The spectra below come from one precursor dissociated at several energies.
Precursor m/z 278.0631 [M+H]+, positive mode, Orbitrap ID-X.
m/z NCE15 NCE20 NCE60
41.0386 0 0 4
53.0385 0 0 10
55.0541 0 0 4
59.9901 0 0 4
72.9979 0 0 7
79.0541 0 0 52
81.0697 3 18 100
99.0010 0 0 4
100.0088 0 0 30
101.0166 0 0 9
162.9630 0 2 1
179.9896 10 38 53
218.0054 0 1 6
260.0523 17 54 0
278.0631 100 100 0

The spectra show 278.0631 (C9H16N3O3S2+) as the strongest signal at low energy, with 81.0697 (C6H9+) taking its place at high energy.
Fragments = 260.0523 C9H14N3O2S2+, 179.9896 C3H6N3O2S2+, 100.0088 C3H4N2S+, 81.0697 C6H9+, 79.0541 C6H7+, 53.0385 C4H5+
Formula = C9H15N3O3S2
Smiles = NS(=O)(=O)c1cnc(NC2CCCC(O)C2)s1
